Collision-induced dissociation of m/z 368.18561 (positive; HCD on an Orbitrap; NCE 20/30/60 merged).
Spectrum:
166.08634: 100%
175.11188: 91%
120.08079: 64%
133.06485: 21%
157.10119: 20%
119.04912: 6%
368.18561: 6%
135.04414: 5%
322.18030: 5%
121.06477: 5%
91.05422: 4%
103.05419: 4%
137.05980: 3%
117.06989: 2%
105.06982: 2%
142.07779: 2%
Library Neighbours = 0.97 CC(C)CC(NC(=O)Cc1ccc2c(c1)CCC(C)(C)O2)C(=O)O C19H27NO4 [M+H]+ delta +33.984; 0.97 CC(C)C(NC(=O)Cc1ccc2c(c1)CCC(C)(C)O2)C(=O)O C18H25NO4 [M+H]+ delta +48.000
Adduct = [M+H]+
Formula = C22H25NO4
Fragments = 175.11188 C12H15O+, 166.08634 C9H12NO2+, 157.10119 C12H13+, 133.06485 C9H9O+, 120.08079 C8H10N+
Diagnostic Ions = 120.08079 = phenylalanine immonium, 91.05422 = benzyl/tropylium
Groups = carboxylic acid; amide; benzene ring
Smiles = CC1(C)CCc2cc(CC(=O)NC(Cc3ccccc3)C(=O)O)ccc2O1
